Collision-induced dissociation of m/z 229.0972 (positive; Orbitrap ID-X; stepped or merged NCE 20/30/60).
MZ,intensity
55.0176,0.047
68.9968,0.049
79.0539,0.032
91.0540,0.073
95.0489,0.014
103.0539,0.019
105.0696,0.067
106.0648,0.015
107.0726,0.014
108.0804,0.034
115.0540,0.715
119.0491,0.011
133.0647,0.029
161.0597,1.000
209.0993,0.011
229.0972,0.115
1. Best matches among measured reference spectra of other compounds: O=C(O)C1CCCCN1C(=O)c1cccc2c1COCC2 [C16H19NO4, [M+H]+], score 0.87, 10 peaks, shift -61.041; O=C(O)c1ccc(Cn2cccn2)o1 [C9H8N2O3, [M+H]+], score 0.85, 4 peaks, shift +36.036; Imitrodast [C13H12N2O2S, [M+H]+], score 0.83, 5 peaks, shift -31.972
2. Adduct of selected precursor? [M+H]+
3. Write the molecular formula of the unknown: C13H12N2O2
4. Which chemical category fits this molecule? Cinnamic acids
5. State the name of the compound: ozagrel
6. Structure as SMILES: n1(Cc2ccc(C=CC(=O)O)cc2)ccnc1
